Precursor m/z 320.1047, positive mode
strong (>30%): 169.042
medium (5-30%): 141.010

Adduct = [M+H]+
Candidate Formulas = C17H18ClNO3 (-0.3 ppm), C12H15F2N3O5 (-1.7 ppm), C9H18N7O2PS (-1.9 ppm); 28 CHNOPSFCl formulas within 5 ppm
Formula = C17H18ClNO3
Precursor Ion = C17H19ClNO3+
Fragments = 169.042 C9H10ClO+; 141.010 C7H6ClO+
Class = Benzene and substituted derivatives / Benzoic acids and derivatives
Smiles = CCOc1ccc(CNCc2ccc(C(=O)O)cc2)cc1Cl
Name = 4-{[(3-chloro-4-ethoxybenzyl)amino]methyl}benzoic acid
Instrument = Orbitrap ID-X
Collision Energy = NCE 15
